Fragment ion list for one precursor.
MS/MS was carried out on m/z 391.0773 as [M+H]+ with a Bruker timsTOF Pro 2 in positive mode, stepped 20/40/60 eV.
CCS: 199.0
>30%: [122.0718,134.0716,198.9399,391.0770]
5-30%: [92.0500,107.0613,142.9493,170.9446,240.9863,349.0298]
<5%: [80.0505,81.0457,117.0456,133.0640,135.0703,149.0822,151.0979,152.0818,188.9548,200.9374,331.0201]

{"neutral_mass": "390.0691", "formula": "C17H19BrN4O2", "rdbe": "10", "groups": "amide; aniline nitrogen; benzene ring; pyrimidine; aryl bromide", "name": "6-[3-bromo-5-(propan-2-yloxy)benzoyl]-5H,6H,7H,8H-pyrido[4,3-d]pyrimidin-2-amine", "smiles": "CC(C)Oc1cc(Br)cc(C(=O)N2CCc3nc(N)ncc3C2)c1"}
